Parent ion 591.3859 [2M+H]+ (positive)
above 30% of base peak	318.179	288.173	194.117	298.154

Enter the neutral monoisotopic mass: 295.1896
Identify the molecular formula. C15H25N3O3
Precursor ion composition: C30H51N6O6+
Which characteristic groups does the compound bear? amide, methoxy, pyrrolidine, pyrazole
Structure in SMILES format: COCC1CC(OC)CN1C(=O)CCc1cnn(C)c1C
Instrument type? Bruker timsTOF Pro 2
Which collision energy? 40 eV
CCS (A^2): 233.0
